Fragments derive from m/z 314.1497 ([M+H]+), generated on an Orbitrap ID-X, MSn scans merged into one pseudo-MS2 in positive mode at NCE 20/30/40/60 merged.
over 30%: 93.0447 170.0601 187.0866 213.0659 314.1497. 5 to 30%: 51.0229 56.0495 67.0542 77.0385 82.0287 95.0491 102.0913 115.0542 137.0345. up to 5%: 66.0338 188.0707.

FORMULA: C17H19N3O3
GROUPS: alcohol; urea; benzene ring; pyridine
SMILES: c1cccc(Oc2cccc(NC(=O)NCC3CC(O)C3)n2)c1
